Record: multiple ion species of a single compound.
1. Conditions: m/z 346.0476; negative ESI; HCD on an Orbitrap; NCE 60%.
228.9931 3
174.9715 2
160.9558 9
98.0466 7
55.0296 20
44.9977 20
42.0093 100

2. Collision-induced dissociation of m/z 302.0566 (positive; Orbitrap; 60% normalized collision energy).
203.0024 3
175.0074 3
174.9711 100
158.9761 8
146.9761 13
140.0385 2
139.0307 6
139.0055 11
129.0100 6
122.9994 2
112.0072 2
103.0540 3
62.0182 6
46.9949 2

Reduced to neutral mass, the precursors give 301.0494 from 346.0476 as [M+HCOO]-, 301.0493 from 302.0566 as [M+H]+.
{"formula": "C11H13Cl2N5O", "fragments": "from the [M+H]+ precursor, 203.0024 C9H9Cl2O+, 174.9711 C7H5Cl2O+, 158.9761 C7H5Cl2+, 146.9761 C6H5Cl2+, 139.0307 C8H8Cl+", "smiles": "CCOc1c(Cl)cc(Cl)cc1CNc1nnnn1C"}
